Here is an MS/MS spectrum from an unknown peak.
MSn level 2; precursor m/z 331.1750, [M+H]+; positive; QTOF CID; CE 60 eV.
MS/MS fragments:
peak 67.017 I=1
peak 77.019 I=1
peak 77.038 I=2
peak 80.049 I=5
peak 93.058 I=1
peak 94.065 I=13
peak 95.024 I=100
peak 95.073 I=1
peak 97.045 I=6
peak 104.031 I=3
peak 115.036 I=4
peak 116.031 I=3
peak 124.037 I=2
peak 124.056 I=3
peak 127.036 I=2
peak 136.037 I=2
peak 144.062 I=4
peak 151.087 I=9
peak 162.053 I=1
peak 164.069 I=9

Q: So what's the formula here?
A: C15H21F3N4O
Q: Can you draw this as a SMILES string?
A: CC(C)Cn1ccc(C(=O)NCC23CNCC2(C(F)(F)F)C3)n1
